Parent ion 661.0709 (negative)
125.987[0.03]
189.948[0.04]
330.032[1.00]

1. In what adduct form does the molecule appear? [2M-H]-
2. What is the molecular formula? C12H14ClN3O4S
3. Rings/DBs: 7
4. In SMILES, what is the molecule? COCCn1ccc(NS(=O)(=O)c2ccc(Cl)c(O)c2)n1
5. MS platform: Bruker timsTOF Pro 2
6. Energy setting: 40 eV
7. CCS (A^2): 224.1
